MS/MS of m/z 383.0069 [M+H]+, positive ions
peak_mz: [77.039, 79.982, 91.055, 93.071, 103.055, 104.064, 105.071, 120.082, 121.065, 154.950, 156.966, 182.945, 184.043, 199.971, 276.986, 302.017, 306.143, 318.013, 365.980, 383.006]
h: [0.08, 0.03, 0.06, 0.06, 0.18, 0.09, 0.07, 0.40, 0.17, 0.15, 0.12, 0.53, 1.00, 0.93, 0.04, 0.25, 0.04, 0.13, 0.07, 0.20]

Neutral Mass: 381.9987
Formula: C15H15BrN2O3S
Name: 3-bromo-N-[1-(4-sulfamoylphenyl)ethyl]benzamide
Smiles: CC(NC(=O)c1cccc(Br)c1)c1ccc(S(N)(=O)=O)cc1
Instrument: Bruker timsTOF Pro 2
Collision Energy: 20/40/60 eV combined
Ccs: 188.2
